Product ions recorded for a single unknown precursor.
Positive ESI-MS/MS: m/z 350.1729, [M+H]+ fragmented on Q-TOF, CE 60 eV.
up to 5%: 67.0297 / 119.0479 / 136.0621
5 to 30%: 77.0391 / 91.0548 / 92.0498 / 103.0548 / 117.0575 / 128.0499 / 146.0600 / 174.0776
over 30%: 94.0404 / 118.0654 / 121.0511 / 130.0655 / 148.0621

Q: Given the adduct [M+H]+, what is the neutral mass? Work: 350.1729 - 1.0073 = 349.1656 Da.
Exam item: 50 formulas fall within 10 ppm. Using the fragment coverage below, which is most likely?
C18H19N7O +1.5 ppm, 96%
C15H20FN7O2 -1.8 ppm, 99%
C16H24N5O2P -3.3 ppm, 96%
C17H24ClN5O -3.8 ppm, 96%
C15H23N7OS -8.2 ppm, 96%
Equal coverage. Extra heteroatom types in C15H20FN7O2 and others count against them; C18H19N7O stands (+1.5 ppm, RDBE 13).
So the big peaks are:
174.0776 C8H8N5+, loss of C10H12N2O
148.0621 C6H6N5+, loss of C12H14N2O
146.0600 C9H8NO+, loss of C9H12N6
130.0655 C9H8N+, loss of C9H12N6O
121.0511 C5H5N4+, loss of C13H15N3O
118.0654 C8H8N+, loss of C10H12N6O
117.0575 C8H7N+, loss of C10H13N6O
103.0548 C8H7+, loss of C10H13N7O
92.0498 C6H6N+, loss of C12H14N6O
Pieces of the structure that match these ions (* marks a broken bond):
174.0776 *CC(*)CNc1nccn2cnnc12
148.0621 *CNc1nccn2cnnc12
121.0511 *c1nccn2cnnc12
92.0498 *C(*)c1cccnc1
In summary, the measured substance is O=C1CC(CNc2nccn3cnnc23)C(c2cccnc2)N1C1CC1, of composition C18H19N7O.
This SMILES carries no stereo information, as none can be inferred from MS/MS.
